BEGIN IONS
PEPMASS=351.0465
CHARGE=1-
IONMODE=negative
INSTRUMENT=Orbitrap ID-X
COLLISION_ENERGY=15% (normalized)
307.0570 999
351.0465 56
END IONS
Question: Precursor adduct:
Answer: [M-H]-
Question: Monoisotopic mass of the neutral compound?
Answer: 352.0551
Question: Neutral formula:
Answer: C15H16N2O4S2
Question: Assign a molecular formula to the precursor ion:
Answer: C15H15N2O4S2-
Question: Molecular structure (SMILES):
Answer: c1ccc(N2CCN(S(=O)(=O)c3csc(C(=O)O)c3)CC2)cc1
